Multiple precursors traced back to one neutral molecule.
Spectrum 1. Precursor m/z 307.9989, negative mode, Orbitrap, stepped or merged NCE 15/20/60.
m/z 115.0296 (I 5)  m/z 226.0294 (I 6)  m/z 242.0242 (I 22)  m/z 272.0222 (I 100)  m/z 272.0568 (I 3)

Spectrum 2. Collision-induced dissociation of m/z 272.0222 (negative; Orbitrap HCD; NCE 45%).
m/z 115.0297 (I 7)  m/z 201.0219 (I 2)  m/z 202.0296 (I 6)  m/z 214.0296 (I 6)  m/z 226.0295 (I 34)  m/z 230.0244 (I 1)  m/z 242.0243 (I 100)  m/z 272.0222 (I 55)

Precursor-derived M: 273.0295 from 307.9989 as [M+Cl]-, 273.0295 from 272.0222 as [M-H]-.
{"formula": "C13H8ClN3O2", "fragments": "from the [M+Cl]- precursor, 272.0222 C13H7ClN3O2-, 242.0242 C13H7ClN2O-, 226.0294 C13H7ClN2-, 115.0296 C7H3N2-", "smiles": "O=[N+]([O-])c1ccc2nc(-c3ccc(Cl)cc3)[nH]c2c1"}
